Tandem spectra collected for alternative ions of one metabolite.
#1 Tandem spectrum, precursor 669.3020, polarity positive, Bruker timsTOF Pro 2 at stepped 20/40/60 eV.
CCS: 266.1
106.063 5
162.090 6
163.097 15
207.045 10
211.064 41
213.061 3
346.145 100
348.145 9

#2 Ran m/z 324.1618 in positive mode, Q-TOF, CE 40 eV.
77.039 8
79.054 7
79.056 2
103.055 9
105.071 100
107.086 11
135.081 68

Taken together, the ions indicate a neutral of 323.1564 from 669.3020 as [2M+Na]+, 323.1545 from 324.1618 as [M+H]+.
- Predicted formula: C17H25NO3S
- Assigned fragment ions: from the [M+H]+ precursor, 135.081 C9H11O+; 107.086 C8H11+; 105.071 C8H9+; 103.055 C8H7+; 77.039 C6H5+
- Deduced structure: c1cc(OC)c(CS(=O)C(C)C(=O)NC2CCCC2)cc1C
- What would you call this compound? N-cyclopentyl-2-[(2-methoxy-5-methylphenyl)methanesulfinyl]propanamide
